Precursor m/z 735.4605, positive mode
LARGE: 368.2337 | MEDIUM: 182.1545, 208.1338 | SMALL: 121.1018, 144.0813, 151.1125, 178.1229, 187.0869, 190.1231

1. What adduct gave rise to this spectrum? [2M+H]+
2. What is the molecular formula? C22H29N3O2
3. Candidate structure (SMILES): O=C(NCCc1cccc2[nH]ccc12)N1CC2(CCOCC2)C2CCCC21
4. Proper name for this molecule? rac-(3aR,6aR)-N-[2-(1H-indol-4-yl)ethyl]-hexahydro-1H-spiro[cyclopenta[b]pyrrole-3,4'-oxane]-1-carboxamide
5. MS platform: Bruker timsTOF Pro 2
6. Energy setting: 20/40/60 eV combined
7. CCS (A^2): 274.3
